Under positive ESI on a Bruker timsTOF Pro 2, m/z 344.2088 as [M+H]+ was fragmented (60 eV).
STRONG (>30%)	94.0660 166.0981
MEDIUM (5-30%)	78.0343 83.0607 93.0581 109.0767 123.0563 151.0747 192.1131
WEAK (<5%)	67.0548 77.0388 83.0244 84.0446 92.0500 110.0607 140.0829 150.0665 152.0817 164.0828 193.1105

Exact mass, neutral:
343.2008
What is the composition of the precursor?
C18H26N5O2+
What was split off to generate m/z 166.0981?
C10H14N2O
What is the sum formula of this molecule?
C18H25N5O2
How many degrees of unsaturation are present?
9
Which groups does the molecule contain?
amide; methoxy; aniline nitrogen; piperazine; pyrimidine
Propose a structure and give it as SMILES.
c1ccn(C(C)CC(=O)N2CCN(c3nc(C)cc(OC)n3)CC2)c1
Which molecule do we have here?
1-[4-(4-methoxy-6-methylpyrimidin-2-yl)piperazin-1-yl]-3-(1H-pyrrol-1-yl)butan-1-one
